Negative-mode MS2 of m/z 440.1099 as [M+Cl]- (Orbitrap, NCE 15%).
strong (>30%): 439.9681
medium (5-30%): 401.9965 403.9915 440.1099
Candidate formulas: C18H29Cl2N3OS (-0.8 ppm), C19H18F3N5O2 (-1.9 ppm), C16H19N7O6 (+2.0 ppm), C14H30ClFN3O3PS (-3.2 ppm), C17H17F6N5 (+4.2 ppm); 69 CHNOPSFCl formulas within 5 ppm
Predicted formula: C19H18F3N5O2
